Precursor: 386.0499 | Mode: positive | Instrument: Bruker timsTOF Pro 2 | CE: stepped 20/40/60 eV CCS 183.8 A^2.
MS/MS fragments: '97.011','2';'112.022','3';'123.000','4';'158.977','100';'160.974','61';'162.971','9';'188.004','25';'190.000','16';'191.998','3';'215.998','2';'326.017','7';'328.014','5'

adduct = [M+H]+
neutral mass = 385.0419
precursor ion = C16H18Cl2N3O2S+
fragments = 326.017 C15H14Cl2NOS+; 188.004 C8H8Cl2N+; 158.977 C7H5Cl2+
formula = C16H17Cl2N3O2S
rdbe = 9
groups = amide; urea; benzene ring; thiophene; aryl chloride
smiles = Clc1ccc(CN(C)C(=O)CC(NC(N)=O)c2cccs2)cc1Cl
